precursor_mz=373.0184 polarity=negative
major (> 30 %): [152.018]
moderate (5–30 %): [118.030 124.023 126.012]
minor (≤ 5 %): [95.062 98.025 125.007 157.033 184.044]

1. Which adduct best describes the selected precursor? [M+Cl]-
2. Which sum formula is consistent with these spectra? C15H15ClN2O3S
3. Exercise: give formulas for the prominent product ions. 152.018 C7H6NOS-, 126.012 C6H5ClN-, 125.007 C6H5OS-, 124.023 C6H6NS-, 118.030 C7H4NO-
4. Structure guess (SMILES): COC(=O)c1c(NC(=O)Nc2cccc(Cl)c2)sc(C)c1C
5. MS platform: Orbitrap ID-X
6. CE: 60% (normalized)
